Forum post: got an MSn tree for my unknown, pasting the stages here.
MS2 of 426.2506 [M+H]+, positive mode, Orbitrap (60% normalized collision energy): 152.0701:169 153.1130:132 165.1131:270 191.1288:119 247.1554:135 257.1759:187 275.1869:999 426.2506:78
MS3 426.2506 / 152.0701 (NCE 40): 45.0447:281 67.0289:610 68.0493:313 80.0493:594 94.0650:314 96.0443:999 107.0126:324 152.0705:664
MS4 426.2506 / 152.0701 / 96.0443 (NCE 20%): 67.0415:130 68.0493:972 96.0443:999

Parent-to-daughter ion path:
C23H32N5O3+, minus C15H22N4O gives C8H10NO2+, minus C3H4O gives C5H6NO+
Best-fit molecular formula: C23H31N5O3. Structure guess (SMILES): CCCNc1cc(N2CCC(CCC(=O)Nc3ccc4c(c3)OCCO4)CC2)ncn1.
